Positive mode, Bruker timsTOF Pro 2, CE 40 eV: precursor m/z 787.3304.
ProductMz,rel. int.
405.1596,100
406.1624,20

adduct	[2M+Na]+
neutral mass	382.1704
formula	C19H24F2N2O4
